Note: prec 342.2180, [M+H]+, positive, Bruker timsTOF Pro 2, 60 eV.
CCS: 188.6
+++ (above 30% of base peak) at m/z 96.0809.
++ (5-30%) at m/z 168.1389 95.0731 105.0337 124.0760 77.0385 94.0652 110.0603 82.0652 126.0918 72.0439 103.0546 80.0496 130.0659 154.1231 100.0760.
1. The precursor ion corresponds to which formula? C20H28N3O2+
2. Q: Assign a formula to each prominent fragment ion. 168.1389 C10H18NO+, 124.0760 C7H10NO+, 110.0603 C6H8NO+, 105.0337 C7H5O+, 96.0809 C6H10N+, 95.0731 C6H9N+, 94.0652 C6H8N+, 77.0385 C6H5+
3. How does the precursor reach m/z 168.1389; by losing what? C10H10N2O
4. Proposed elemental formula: C20H27N3O2
5. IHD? 9
6. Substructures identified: amide, tertiary amine, benzene ring, piperidine
7. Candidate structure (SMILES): CCN(CC)C(=O)C1CCN(Cc2cc(-c3ccccc3)on2)CC1
8. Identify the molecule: N,N-diethyl-1-[(5-phenyl-1,2-oxazol-3-yl)methyl]piperidine-4-carboxamide
